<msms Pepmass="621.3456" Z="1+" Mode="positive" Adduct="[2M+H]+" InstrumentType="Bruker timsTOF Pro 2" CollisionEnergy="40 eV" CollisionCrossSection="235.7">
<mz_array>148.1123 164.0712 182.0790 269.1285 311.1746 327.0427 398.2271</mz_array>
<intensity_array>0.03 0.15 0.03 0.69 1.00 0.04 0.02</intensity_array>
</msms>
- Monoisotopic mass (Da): 310.1681
- Main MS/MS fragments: 311.1746 C19H23N2O2+; 269.1285 C16H17N2O2+; 164.0712 C9H10NO2+
- Peak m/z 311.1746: C19H23N2O2+
- Elemental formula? C19H22N2O2
- How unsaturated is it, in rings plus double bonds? 10
- Any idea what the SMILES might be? Cc1cc2c(cc1C)N(C(=O)c1ncccc1OC(C)C)CC2
- Name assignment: 5,6-dimethyl-1-[3-(propan-2-yloxy)pyridine-2-carbonyl]-2,3-dihydro-1H-indole
